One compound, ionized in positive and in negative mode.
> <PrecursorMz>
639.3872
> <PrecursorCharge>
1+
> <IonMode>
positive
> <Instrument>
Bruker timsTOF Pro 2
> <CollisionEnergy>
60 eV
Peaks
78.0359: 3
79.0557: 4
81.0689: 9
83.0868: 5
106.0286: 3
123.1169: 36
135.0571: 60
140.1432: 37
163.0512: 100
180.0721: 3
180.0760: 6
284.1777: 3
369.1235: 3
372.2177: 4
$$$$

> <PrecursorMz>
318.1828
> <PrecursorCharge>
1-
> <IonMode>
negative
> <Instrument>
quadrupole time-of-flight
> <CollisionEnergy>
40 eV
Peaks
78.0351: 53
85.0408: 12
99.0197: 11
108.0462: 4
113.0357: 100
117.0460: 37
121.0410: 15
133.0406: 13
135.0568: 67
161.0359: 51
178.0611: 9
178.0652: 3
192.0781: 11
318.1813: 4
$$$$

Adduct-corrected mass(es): 319.1900 from 639.3872 as [2M+H]+, 319.1901 from 318.1828 as [M-H]-.
1. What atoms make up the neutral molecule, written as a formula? C17H25N3O3
2. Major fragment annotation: from the [M-H]- precursor, 161.0359 C8H5N2O2-, 135.0568 C7H7N2O-, 117.0460 C7H5N2-, 113.0357 C4H5N2O2-, 78.0351 C5H4N-
3. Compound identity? N-(2-cyclohexyl-2-hydroxypropyl)-2-[(pyridin-3-yl)formamido]acetamide
4. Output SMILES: C(=O)(CNC(=O)c1cccnc1)NCC(C)(O)C1CCCCC1
